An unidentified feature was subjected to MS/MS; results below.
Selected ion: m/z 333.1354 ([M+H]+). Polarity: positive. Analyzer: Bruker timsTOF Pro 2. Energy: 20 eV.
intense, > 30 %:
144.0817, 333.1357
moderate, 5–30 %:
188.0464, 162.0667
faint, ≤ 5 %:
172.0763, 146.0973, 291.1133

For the [M+H]+ case the neutral comes to 333.1354 - 1.0073 = 332.1281 Da.
formula_candidates=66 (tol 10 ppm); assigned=C19H16N4O2; error=+2.4 ppm; rdbe=14
Reading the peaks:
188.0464 C9H6N3O2+, loss of C10H11N
172.0763 C11H10NO+, loss of C8H7N3O
162.0667 C8H8N3O+, loss of C11H9NO
146.0973 C10H12N+, loss of C9H5N3O2
144.0817 C10H10N+, loss of C9H7N3O2
Fragment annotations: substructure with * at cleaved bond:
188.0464 *C(=O)Nc1ccc(-c2nnco2)cc1
172.0763 *C(=O)Cc1c[nH]c2cccc(C)c12
162.0667 *Nc1ccc(-c2nnco2)cc1
146.0973 *Cc1c[nH]c2cccc(C)c12
Identity: 2-(4-methyl-1H-indol-3-yl)-N-[4-(1,3,4-oxadiazol-2-yl)phenyl]acetamide, C19H16N4O2, structure Cc1cccc2[nH]cc(CC(=O)Nc3ccc(-c4nnco4)cc3)c12.
Other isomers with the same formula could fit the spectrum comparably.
